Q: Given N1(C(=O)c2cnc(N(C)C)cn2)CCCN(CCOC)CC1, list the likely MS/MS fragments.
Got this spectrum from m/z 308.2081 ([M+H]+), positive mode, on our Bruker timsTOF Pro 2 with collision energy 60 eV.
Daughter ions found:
big peaks, 30-100% | 80.037 [C4H4N2+], 95.061 [C5H7N2+]
mid-size peaks, 5-30% | 150.067 [C7H8N3O+]
small peaks, 0-5% | 122.072 [C6H8N3+], 149.083 [C7H9N4+]
Collision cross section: 173.8
